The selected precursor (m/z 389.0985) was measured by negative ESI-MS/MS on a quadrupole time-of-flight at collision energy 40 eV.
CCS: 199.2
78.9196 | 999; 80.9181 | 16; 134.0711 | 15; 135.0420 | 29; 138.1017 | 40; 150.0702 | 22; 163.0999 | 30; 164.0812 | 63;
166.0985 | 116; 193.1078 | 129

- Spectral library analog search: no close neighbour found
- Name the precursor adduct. [M-H]-
- Composition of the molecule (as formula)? C18H23BrN4O
- Substructure-indicative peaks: 78.9196 = bromide
- In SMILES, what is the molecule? CCCc1cc(NC(=O)N2CC(Cc3ccccc3Br)C2)n(C)n1
- Annotated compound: 3-[(2-bromophenyl)methyl]-N-(1-methyl-3-propyl-1H-pyrazol-5-yl)azetidine-1-carboxamide
